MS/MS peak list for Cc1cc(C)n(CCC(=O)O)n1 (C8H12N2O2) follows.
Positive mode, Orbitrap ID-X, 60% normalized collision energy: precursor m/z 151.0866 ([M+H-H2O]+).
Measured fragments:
Mass:
42.034 55.018 56.049 68.049 97.076
rel_int:
12 91 20 15 100
